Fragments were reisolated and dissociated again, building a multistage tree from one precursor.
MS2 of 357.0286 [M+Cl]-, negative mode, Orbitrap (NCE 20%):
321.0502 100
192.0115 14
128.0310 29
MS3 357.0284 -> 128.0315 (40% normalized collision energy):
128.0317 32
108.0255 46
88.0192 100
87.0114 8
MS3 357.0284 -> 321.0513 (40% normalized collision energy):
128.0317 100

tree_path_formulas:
C15H12ClF2N2O2S- -(C9H8ClNO2S)-> C6H4F2N-
C15H12ClF2N2O2S- -(ClH)-> C15H11F2N2O2S-
Provide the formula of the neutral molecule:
C15H12F2N2O2S
Give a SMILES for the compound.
Fc1cc(F)cc(NC(=S)NCc2ccc3c(c2)OCO3)c1
